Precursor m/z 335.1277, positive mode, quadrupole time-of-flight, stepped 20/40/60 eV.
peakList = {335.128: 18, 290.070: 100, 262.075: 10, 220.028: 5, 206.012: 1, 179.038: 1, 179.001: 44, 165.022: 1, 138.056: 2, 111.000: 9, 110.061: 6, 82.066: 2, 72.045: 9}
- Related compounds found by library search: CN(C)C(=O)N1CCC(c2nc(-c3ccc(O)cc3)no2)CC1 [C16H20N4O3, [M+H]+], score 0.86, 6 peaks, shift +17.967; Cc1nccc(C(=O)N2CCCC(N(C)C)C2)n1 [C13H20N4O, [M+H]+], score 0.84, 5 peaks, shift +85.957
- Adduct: [M+H]+
- Best-fit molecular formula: C16H19ClN4O2
- Top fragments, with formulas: 290.070 C14H13ClN3O2+, 262.075 C13H13ClN3O+, 179.001 C8H4ClN2O+, 111.000 C6H4Cl+, 110.061 C6H8NO+, 72.045 C3H6NO+
- Identify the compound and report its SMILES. CN(C)C(=O)N1CCC(c2nc(-c3cccc(Cl)c3)no2)CC1
